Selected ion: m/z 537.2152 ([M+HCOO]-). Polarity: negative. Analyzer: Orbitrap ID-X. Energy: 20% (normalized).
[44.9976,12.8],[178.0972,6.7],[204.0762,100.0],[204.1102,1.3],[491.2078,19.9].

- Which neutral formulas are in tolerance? C20H39Cl2FN2O6 (+0.2 ppm), C19H30F6N4O4 (-0.3 ppm), C27H29FN4O4 (-0.6 ppm), C17H39Cl2N6O4P (+4.6 ppm); 134 CHNOPSFCl formulas within 5 ppm
- What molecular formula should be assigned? C27H29FN4O4
- Which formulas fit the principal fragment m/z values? 491.2078 C27H28FN4O4-
- Which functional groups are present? amide, methoxy, urea, benzene ring, pyridine, aryl fluoride
- Structure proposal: COc1cc2c(cc1OC)C(c1ccc(F)cc1)N(C(=O)NC(C)C(=O)NCc1ccccn1)CC2
